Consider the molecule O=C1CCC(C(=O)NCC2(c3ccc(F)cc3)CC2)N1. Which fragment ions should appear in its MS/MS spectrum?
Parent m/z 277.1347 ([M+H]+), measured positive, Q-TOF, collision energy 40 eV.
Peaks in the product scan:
84.0457 = 36.3
101.0395 = 13.5
109.0457 = 100.0
121.0456 = 80.6
124.0567 = 5.6
127.0547 = 2.4
128.0628 = 3.1
129.0704 = 9.1
133.0456 = 3.2
134.0532 = 13.3
137.0645 = 6.1
147.0616 = 8.5
149.0770 = 36.9
166.1032 = 16.1
Collision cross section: 161.6
